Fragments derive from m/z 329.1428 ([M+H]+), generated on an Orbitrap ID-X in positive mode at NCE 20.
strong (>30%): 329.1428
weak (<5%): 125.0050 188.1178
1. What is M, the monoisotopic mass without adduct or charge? 328.1358
2. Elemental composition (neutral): C17H20N4OS
3. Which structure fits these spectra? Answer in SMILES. Cc1ccc(C(=O)NC2CCN(c3ncnc4c3CCC4)C2)s1
4. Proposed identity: N-(1-{5H,6H,7H-CYCLOPENTA[D]PYRIMIDIN-4-YL}PYRROLIDIN-3-YL)-5-METHYLTHIOPHENE-2-CARBOXAMIDE
